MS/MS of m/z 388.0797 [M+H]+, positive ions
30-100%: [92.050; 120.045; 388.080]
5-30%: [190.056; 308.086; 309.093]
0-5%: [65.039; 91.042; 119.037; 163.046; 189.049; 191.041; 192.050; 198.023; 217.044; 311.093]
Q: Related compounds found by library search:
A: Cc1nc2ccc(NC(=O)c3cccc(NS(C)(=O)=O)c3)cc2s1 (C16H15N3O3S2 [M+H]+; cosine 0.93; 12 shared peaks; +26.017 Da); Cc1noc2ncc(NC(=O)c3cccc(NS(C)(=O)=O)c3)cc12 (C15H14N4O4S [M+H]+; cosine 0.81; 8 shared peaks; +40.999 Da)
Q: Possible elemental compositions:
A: C9H17F4N3O7S (+0.2 ppm), C18H17N3O3S2 (+3.3 ppm), C14H21F3NO2PS2 (+5.4 ppm), C20H13ClF3N3 (-6.7 ppm), C15H11ClFN9O (-9.0 ppm); 169 CHNOPSFCl formulas within 10 ppm
Q: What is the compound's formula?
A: C18H17N3O3S2
Q: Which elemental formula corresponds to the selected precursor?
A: C18H18N3O3S2+
Q: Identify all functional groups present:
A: amide; aniline nitrogen; sulfonamide; benzene ring; thiazole
Q: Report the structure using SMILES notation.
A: CS(=O)(=O)Nc1cccc(C(=O)Nc2ccc3nc(C4CC4)sc3c2)c1
Q: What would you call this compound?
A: N-(2-cyclopropyl-1,3-benzothiazol-6-yl)-3-methanesulfonamidobenzamide
Q: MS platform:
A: Bruker timsTOF Pro 2
Q: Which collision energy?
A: 20/40/60 eV combined
Q: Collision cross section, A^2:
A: 200.4
